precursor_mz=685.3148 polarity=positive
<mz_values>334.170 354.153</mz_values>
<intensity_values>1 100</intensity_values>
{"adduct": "[2M+Na]+", "formula": "C16H21N5O3", "instrument": "Bruker timsTOF Pro 2", "collision_energy": "stepped 20/40/60 eV", "ccs": "248.2"}
